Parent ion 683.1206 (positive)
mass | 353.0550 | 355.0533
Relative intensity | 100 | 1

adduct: [2M+Na]+
formula: C14H13F3N2O2S
instrument: Bruker timsTOF Pro 2
collision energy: 20 eV
ccs: 232.8
